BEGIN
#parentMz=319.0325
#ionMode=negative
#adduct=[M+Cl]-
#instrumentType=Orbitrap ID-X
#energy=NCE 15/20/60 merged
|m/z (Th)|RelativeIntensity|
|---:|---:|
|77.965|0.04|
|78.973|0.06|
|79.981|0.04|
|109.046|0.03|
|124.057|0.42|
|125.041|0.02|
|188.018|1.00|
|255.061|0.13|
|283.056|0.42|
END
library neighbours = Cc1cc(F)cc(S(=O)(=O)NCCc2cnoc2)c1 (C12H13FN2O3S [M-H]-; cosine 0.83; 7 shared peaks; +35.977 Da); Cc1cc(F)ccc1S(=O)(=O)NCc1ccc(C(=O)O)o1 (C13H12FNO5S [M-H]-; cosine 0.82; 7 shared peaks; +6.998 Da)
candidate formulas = C12H13FN2O3S (0.0 ppm), C8H12N8S2 (+1.6 ppm), C12H11ClF2N4 (-3.3 ppm), C15H12N2O2S (+4.0 ppm), C7H13F5N2O2S (+4.6 ppm); 24 CHNOPSFCl formulas within 5 ppm
formula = C12H13FN2O3S
neutral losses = ClH (hydrogen chloride) to 283.056
smiles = Cc1c(F)cccc1S(=O)(=O)NCCc1cnoc1
